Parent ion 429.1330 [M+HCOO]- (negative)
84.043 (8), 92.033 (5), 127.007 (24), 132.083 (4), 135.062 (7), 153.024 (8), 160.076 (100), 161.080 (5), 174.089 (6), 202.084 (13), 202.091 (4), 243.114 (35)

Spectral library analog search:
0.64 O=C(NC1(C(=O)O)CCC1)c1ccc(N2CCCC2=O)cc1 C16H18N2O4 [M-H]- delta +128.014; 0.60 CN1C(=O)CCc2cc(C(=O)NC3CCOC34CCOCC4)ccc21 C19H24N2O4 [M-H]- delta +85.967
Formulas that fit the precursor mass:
C20H21ClN4O2 (-1.3 ppm), C11H23ClFN8O2P (-1.6 ppm), C15H21ClF4N4O (+2.1 ppm), C14H23ClF2N4O4 (-7.3 ppm); 130 CHNOPSFCl formulas within 10 ppm
What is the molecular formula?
C20H21ClN4O2
Give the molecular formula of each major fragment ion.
243.114 C14H15N2O2-, 160.076 C10H10NO-, 127.007 C5H4ClN2-
What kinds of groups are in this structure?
amide; lactam; benzene ring; pyridine; pyrrolidine; aryl chloride
Proposed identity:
N-[1-(3-chloropyridin-2-yl)pyrrolidin-3-yl]-3-(2-oxopyrrolidin-1-yl)benzamide
Best-matching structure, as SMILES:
O=C(NC1CCN(c2ncccc2Cl)C1)c1cccc(N2CCCC2=O)c1
Which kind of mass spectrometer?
Bruker timsTOF Pro 2
CE:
60 eV
Collision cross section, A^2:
206.9
